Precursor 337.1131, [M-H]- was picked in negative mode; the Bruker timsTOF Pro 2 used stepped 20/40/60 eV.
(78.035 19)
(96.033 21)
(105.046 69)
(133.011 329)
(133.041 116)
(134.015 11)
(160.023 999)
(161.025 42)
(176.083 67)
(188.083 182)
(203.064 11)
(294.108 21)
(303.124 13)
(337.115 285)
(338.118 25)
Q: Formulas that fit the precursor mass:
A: C18H18N4OS (+0.7 ppm), C9H22Cl2F2N6O (+1.1 ppm), C16H23N2O2PS (-4.2 ppm), C20H19ClN2O (+5.3 ppm); 70 CHNOPSFCl formulas within 10 ppm
Q: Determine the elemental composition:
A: C18H18N4OS
Q: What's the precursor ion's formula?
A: C18H17N4OS-
Q: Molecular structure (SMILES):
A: CC(NC(=O)NCc1cccnc1)c1nc(-c2ccccc2)cs1
Q: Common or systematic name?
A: 3-[1-(4-phenyl-1,3-thiazol-2-yl)ethyl]-1-[(pyridin-3-yl)methyl]urea
